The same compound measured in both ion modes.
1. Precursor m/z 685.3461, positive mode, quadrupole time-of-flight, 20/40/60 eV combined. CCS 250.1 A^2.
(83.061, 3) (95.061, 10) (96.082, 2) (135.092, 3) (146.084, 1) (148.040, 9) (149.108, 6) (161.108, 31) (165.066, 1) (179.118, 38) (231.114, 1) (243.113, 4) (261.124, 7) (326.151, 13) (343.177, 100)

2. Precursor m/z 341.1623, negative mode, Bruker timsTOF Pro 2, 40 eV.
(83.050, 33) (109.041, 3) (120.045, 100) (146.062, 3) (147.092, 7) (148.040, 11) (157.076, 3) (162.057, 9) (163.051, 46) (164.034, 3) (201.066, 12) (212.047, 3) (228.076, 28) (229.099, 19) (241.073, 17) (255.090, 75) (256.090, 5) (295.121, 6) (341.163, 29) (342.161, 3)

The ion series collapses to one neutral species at 342.1694 from 685.3461 as [2M+H]+; 342.1696 from 341.1623 as [M-H]-.
Q: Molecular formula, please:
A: C18H22N4O3
Q: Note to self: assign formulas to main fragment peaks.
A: from the [2M+H]+ precursor, 343.177 C18H23N4O3+; 326.151 C18H20N3O3+; 179.118 C10H15N2O+; 161.108 C10H13N2+; 95.061 C5H7N2+
Q: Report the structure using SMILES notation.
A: Cn1cc(C(NC(=O)c2ccc(C(N)=O)cc2)C2(CO)CCC2)cn1
